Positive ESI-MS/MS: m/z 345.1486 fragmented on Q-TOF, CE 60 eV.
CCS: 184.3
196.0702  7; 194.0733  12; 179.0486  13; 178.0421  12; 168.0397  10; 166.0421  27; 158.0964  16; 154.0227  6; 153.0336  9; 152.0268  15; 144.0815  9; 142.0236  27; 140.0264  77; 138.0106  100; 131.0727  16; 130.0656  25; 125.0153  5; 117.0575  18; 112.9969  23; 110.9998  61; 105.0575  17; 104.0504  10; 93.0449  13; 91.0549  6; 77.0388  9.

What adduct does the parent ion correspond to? [M+H]+. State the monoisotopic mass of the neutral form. 344.1404. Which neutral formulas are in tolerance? C21H22F2S (+0.9 ppm), C18H21ClN4O (+2.7 ppm), C13H21FN6O2S (-5.1 ppm), C16H25O6P (+7.1 ppm), C14H23F3O6 (-9.7 ppm); 71 CHNOPSFCl formulas within 10 ppm. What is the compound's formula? C18H21ClN4O. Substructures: amide, aniline nitrogen, benzene ring, piperidine, aryl chloride. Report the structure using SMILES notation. Cc1cnc(C(=O)N(C)C2CCN(c3ccc(Cl)cc3)CC2)cn1.
